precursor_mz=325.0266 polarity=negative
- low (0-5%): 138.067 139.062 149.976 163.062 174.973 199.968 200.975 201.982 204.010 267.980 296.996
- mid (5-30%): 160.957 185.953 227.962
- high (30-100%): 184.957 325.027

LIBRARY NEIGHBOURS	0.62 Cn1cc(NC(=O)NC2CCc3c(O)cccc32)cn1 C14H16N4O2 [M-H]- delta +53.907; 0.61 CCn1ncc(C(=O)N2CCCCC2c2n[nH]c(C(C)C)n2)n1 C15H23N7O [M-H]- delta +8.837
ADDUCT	[M-H]-
FORMULA	C13H12Cl2N4O2
FRAGMENTS	227.962 C9H4Cl2NO2-; 185.953 C7H2Cl2NO-; 184.957 C8H3Cl2O-; 160.957 C6H3Cl2O-; 138.067 C6H8N3O-
SMILES	CCn1nncc1C(=O)NC1COc2c1ccc(Cl)c2Cl
INSTRUMENT	Bruker timsTOF Pro 2
COLLISION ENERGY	stepped 20/40/60 eV
CCS	171.1
